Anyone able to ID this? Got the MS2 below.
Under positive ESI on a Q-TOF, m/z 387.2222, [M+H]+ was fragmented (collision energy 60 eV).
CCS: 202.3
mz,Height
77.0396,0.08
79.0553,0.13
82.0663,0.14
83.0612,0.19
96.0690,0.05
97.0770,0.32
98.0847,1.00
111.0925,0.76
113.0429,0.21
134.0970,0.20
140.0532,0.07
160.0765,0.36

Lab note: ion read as [M+H]+, so M = 387.2222 - 1.0073 = 386.2149 Da.
60 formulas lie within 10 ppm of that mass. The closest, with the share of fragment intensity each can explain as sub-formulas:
C18H31FN4O2S -0.7 ppm, 100%
C19H35N2O2PS -2.0 ppm, 100%
C21H30N4OS +2.3 ppm, 100%
C18H28F2N4O3 +5.1 ppm, 94%
C14H27FN10S +6.3 ppm, 100%
Coverage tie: C21H30N4OS and C14H27FN10S. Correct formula C21H30N4OS, mass error +2.3 ppm, RDBE 9.
Assign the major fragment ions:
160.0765 C10H10NO+, loss of C11H21N3S
134.0970 C9H12N+, loss of C12H19N3OS
111.0925 C6H11N2+, loss of C15H20N2OS
98.0847 C5H10N2+, loss of C16H21N2OS
97.0770 C5H9N2+, loss of C16H22N2OS
83.0612 C4H7N2+, loss of C17H24N2OS
82.0663 C5H8N+, loss of C16H23N3OS
Putative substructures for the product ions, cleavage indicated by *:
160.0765 *CC(=O)Nc1cccc(C)c1C
111.0925 *CN1CCN(C*)CC1
83.0612 *N1CCN(*)CC1
The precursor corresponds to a C21H30N4OS species with structure Cc1cccc(NC(=O)CN2CCN(Cc3ncc(C(C)C)s3)CC2)c1C.
